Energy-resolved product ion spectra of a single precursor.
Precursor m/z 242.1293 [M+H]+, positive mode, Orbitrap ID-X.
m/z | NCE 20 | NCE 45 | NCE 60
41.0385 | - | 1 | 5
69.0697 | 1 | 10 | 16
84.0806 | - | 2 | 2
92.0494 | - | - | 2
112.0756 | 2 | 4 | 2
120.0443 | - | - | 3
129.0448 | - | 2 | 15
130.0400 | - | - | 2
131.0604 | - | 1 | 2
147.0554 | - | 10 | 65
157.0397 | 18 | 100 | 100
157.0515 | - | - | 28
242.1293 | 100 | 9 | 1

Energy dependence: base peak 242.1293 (C14H16N3O+) at low CE -> 157.0397 (C9H5N2O+) at high CE.
formula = C14H15N3O
smiles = C1CCCCN1C(=O)c1ccc2nccnc2c1
name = Ampalex
